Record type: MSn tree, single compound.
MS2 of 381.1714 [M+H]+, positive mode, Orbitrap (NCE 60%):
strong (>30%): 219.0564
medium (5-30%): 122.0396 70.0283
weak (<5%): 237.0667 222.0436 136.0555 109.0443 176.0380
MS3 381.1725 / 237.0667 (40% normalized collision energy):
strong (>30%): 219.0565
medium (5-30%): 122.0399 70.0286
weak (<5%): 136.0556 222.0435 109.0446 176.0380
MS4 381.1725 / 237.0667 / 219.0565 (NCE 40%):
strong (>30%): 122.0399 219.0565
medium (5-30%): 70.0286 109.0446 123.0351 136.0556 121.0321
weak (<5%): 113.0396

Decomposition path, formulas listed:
C21H22FN4O2+, minus C7H13FN2 gives C14H9N2O2+, minus H2O gives C14H7N2O+
1. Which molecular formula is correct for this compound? C21H21FN4O2
2. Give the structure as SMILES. c1ccccc1N1CCN(C(=O)c2nn(-c3ccc(F)cc3)cc2OC)CC1
